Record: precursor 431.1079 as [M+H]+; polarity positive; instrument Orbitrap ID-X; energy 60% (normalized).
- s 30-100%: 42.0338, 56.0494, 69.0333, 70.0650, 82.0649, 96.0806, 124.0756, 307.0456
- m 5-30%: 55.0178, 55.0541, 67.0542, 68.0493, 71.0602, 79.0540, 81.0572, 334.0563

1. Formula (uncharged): C21H17ClF2N4O2
2. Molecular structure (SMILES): C=CC(=O)N1CCN(c2ncnc3c(F)c(-c4c(O)cccc4F)c(Cl)cc23)CC1
